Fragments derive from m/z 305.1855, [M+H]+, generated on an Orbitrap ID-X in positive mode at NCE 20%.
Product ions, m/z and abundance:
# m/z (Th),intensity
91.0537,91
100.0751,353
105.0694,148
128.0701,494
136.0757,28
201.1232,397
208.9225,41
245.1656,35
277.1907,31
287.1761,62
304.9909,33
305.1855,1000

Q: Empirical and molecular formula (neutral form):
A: C17H24N2O3
Q: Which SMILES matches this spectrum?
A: CCN1CCOC(CC(=O)Nc2ccc(C(C)C)cc2)C1=O
Q: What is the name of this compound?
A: 2-(4-ethyl-3-oxo-2-morpholinyl)-N-(4-isopropylphenyl)acetamide
